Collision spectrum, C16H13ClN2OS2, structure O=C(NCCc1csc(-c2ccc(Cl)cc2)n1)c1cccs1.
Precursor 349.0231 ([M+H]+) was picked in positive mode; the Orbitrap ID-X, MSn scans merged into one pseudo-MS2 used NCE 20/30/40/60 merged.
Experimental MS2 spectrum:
41.039;2 44.979;40 82.995;7(C4H3S+) 85.010;65(C4H5S+) 110.990;100(C5H3OS+) 138.010;4 222.014;74(C11H9ClNS+) 265.020;3(C12H10ClN2OS+) 349.023;70(C16H14ClN2OS2+)
